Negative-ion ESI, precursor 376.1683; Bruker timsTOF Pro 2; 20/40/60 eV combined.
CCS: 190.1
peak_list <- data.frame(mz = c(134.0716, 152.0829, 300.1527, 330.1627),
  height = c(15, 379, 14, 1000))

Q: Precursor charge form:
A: [M+HCOO]-
Q: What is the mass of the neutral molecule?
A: 331.1696
Q: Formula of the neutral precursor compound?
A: C18H22FN3O2
Q: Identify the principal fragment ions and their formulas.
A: 330.1627 C18H21FN3O2-, 152.0829 C7H10N3O-
Q: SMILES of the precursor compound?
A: Cn1nccc1CCC(=O)NCC1CCOC1c1ccc(F)cc1
